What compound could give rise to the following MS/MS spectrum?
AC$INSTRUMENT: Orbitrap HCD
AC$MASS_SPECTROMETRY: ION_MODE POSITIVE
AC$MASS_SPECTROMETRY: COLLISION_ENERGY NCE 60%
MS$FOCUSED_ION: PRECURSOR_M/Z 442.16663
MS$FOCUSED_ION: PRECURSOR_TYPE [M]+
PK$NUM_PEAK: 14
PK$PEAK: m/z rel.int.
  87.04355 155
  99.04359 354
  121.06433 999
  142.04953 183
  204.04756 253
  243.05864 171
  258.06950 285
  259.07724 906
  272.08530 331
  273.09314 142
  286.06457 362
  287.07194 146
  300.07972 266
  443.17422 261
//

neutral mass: 442.1675
formula: C22H26N4O4S
groups: amide; methoxy; benzene ring; piperidine; thiophene; imidazole
smiles: C1CN(C(=O)c2cc3nc(N(C)C)n(-c4ccc(OC)cc4)c3s2)CCC12OCCO2
